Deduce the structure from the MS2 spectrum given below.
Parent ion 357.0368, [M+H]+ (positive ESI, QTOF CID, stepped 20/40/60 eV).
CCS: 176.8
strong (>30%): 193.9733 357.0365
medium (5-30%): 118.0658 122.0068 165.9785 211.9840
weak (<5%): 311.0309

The [M+H]+ assignment implies a neutral mass of 357.0368 - 1.0073 = 356.0295 Da.
Of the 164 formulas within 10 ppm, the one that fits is C17H12N2O3S2 (+1.7 ppm, RDBE 13).
Fragment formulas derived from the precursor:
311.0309 C16H11N2OS2+, loss of formic acid (or H2O + CO) (CH2O2)
193.9733 C8H4NOS2+, loss of C9H9NO2
165.9785 C7H4NS2+, loss of C10H9NO3
118.0658 C8H8N+, loss of C9H5NO3S2
Everything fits 1-[2-(thiophen-3-yl)-1,3-thiazole-4-carbonyl]-2,3-dihydro-1H-indole-3-carboxylic acid, C17H12N2O3S2, SMILES s1ccc(-c2nc(C(=O)N3CC(C(=O)O)c4ccccc43)cs2)c1.
